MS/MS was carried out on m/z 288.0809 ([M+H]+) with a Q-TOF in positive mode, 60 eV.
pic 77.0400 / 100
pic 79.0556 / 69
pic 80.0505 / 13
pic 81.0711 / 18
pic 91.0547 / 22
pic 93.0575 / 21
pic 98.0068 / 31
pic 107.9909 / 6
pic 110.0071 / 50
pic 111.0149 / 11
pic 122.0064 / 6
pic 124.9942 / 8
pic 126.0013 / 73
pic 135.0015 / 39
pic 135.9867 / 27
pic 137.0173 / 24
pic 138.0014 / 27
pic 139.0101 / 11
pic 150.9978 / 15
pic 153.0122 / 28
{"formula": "C14H13N3O2S", "fragments": "153.0122 C6H5N2OS+; 135.9867 C6H2NOS+; 135.0015 C6H3N2S+", "smiles": "C1CCc2onc(Cn3cnc4ccsc4c3=O)c2C1", "name": "3-[(4,5,6,7-tetrahydro-1,2-benzoxazol-3-yl)methyl]-3H,4H-thieno[3,2-d]pyrimidin-4-one"}
